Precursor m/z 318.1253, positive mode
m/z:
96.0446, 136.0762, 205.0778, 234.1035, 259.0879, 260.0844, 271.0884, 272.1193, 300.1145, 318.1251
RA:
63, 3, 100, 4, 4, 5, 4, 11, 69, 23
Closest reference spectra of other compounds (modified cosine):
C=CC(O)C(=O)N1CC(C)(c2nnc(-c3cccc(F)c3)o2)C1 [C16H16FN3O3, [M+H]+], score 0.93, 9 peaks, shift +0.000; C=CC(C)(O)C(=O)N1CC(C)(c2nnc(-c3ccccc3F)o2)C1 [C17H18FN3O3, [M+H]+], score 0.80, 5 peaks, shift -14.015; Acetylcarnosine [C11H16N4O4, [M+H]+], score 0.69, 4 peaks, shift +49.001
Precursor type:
[M+H]+
Predicted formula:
C16H16FN3O3
Title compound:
1-{3-[5-(2-fluorophenyl)-1,3,4-oxadiazol-2-yl]-3-methylazetidin-1-yl}-2-hydroxybut-3-en-1-one
Tentative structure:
C=CC(O)C(=O)N1CC(C)(c2nnc(-c3ccccc3F)o2)C1
Instrument:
Bruker timsTOF Pro 2
Energy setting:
20 eV
CCS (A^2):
176.6
